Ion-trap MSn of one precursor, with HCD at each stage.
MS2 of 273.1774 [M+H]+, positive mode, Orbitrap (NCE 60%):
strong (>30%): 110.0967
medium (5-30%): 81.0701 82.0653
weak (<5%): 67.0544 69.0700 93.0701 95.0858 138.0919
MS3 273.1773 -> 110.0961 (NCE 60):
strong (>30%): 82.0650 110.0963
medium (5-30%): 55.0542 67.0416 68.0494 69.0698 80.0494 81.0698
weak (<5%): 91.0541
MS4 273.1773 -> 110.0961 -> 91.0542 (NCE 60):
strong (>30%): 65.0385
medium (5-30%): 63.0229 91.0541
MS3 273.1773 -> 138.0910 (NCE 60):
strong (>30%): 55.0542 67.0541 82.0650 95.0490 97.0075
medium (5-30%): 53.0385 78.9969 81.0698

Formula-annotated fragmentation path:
C14H23F2N2O+ -(C7H11F2NO)-> C7H12N+ -(H5N)-> C7H7+
C14H23F2N2O+ -(C6H11F2N)-> C8H12NO+
formula: C14H22F2N2O
smiles: CC1(CNC(=O)C23CCCC2NCC3)CC(F)(F)C1
